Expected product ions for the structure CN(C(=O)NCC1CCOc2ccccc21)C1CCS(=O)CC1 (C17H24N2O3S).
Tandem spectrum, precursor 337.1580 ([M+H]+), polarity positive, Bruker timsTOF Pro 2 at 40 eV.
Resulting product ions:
strong (>30%): 70.065 117.038 130.069 147.081 148.080
medium (5-30%): 84.081 91.055 99.027 101.043 150.076
weak (<5%): 73.011 89.006 119.086 132.065 174.059
CCS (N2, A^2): 174.7
